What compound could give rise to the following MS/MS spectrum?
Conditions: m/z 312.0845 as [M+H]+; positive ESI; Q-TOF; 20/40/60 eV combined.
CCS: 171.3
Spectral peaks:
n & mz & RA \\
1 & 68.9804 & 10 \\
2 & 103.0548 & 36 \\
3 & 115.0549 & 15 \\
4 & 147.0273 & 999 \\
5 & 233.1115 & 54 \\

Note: [M+H]+ assumed; M = 312.0845 - 1.0073 = 311.0772 Da.
60 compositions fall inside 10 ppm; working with C13H17N3O2S2 (+3.2 ppm; RDBE 7).
My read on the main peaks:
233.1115 C13H17N2S+, loss of HNO2S
147.0273 C9H7S+, loss of C4H11N3O2S
Each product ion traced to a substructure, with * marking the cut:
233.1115 *N1CCN(Cc2cc3ccccc3s2)CC1
147.0273 *Cc1cc2ccccc2s1
Answer: C13H17N3O2S2, NS(=O)(=O)N1CCN(Cc2cc3ccccc3s2)CC1
